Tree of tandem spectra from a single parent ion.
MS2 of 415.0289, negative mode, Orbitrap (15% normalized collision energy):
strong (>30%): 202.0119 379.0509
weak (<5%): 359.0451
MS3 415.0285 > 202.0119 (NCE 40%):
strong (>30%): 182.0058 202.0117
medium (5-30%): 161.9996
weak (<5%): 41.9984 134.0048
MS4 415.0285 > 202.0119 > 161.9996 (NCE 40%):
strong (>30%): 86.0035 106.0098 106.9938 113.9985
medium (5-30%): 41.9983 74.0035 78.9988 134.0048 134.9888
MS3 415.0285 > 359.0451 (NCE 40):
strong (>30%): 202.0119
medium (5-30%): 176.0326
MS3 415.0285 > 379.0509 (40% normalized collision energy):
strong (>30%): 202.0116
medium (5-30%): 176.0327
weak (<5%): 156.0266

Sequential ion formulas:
C15H10ClF6N2O3- -(C7H7ClF3NO)-> C8H3F3NO2- -(F2H2)-> C8HFNO2-
C15H10ClF6N2O3- -(ClFH2)-> C15H8F5N2O3-
C15H10ClF6N2O3- -(ClH)-> C15H9F6N2O3-
{"adduct": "[M+Cl]-", "formula": "C15H10F6N2O3", "smiles": "O=C(Nc1cc(C(F)(F)F)ccc1O)Nc1cc(C(F)(F)F)ccc1O"}
